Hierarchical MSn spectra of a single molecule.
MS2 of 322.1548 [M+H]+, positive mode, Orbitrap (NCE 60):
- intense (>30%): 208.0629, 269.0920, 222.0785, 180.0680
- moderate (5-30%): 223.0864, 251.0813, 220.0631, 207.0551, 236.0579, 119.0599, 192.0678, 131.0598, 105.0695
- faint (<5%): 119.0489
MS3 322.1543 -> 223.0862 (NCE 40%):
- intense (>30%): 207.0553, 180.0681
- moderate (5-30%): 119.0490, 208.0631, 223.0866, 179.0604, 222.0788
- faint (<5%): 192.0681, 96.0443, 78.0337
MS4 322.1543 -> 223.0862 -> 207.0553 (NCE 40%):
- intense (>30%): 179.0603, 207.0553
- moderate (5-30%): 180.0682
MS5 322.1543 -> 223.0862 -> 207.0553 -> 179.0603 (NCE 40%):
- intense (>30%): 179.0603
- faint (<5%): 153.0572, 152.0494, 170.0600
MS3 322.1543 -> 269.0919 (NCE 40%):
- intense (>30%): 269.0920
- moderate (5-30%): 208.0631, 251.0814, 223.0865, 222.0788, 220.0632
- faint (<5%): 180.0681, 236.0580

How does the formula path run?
C19H20N3O2+ -(C5H9NO)-> C14H11N2O+ -(CH4)-> C13H7N2O+ -(CO)-> C12H7N2+
- Anyone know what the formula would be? C19H19N3O2
- Predicted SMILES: COc1ccc(-c2c(C(=O)N3CCCC3)nc3ccccn23)cc1
- Name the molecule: 1-[3-(4-METHOXYPHENYL)IMIDAZO[1,2-A]PYRIDINE-2-CARBONYL]PYRROLIDINE
